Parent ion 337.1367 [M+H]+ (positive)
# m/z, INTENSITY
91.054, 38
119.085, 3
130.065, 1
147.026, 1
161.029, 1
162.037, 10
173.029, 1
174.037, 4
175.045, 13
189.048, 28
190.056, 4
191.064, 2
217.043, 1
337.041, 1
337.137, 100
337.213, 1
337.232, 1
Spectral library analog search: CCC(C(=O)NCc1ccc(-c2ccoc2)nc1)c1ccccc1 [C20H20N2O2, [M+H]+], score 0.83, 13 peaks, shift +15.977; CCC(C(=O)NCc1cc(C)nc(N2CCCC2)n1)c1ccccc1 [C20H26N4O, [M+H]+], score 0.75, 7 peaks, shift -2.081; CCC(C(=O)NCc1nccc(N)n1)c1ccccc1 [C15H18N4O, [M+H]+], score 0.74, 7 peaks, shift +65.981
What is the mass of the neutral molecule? 336.1296
Based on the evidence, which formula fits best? C20H20N2OS
Write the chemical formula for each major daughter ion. 189.048 C10H9N2S+; 175.045 C10H9NS+; 174.037 C10H8NS+; 162.037 C9H8NS+; 91.054 C7H7+
List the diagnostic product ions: 91.054 = benzyl/tropylium
Assigned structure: CCC(C(=O)NCc1ccnc(-c2cccs2)c1)c1ccccc1
Instrument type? Orbitrap ID-X
CE: NCE 20/60 merged
